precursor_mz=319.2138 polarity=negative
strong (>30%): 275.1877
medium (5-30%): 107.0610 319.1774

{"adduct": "[M-H]-", "formula": "C17H28N4O2", "fragments": "275.1877 C15H23N4O-; 107.0610 C6H7N2-", "rdbe": "6", "smiles": "CC(C)CN1CCN(C(=O)c2n[nH]c3c2CC(C)OC3C)CC1", "instrument": "Orbitrap ID-X", "collision_energy": "NCE 45%"}
